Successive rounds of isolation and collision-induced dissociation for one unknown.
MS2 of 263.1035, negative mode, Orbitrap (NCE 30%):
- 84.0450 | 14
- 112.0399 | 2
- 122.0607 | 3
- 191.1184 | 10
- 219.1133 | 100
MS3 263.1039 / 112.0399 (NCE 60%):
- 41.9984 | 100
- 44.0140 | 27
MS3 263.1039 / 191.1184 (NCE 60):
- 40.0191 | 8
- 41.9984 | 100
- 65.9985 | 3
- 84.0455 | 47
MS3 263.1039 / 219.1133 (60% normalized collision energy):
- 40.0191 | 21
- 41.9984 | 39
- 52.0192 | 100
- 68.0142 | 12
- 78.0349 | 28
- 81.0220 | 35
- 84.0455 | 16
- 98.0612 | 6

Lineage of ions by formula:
C13H15N2O4-, minus C8H9NO2 gives C5H6NO2-
C13H15N2O4-, minus C2O3 gives C11H15N2O-
C13H15N2O4-, minus CO2 gives C12H15N2O2-
Adduct	[M-H]-
Formula	C13H16N2O4
Smiles	O=C(O)c1ncoc1C1CCCN(C(=O)C2CC2)C1
